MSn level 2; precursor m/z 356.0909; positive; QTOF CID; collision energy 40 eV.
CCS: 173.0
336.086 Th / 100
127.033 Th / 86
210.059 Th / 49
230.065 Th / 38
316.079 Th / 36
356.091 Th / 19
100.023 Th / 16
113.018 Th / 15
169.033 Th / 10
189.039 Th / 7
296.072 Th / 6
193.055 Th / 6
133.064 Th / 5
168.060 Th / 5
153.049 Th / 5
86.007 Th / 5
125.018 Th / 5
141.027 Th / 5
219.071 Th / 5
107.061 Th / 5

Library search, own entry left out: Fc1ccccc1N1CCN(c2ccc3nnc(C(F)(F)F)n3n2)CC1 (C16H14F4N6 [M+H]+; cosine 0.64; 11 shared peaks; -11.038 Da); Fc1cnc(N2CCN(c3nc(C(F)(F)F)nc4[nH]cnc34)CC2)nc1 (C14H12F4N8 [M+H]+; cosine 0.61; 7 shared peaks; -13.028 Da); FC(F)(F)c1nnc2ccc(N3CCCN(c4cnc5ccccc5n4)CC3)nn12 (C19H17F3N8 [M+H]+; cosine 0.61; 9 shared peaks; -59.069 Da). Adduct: [M+H]+. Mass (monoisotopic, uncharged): 355.0827. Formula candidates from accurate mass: C13H12F3N7S (+2.6 ppm), C17H19ClFNO2S (+7.7 ppm), C12H20ClFN3O4P (-7.8 ppm); 108 CHNOPSFCl formulas within 10 ppm. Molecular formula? C13H12F3N7S. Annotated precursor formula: C13H13F3N7S+. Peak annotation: 336.086 C13H12F2N7S+; 316.079 C13H11FN7S+; 230.065 C8H7F3N5+; 210.059 C8H6F2N5+; 189.039 C6H4F3N4+; 169.033 C6H3F2N4+; 127.033 C5H7N2S+; 113.018 C4H5N2S+. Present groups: piperazine, thiazole, trifluoromethyl. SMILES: FC(F)(F)c1nnc2ccc(N3CCN(c4nccs4)CC3)nn12.
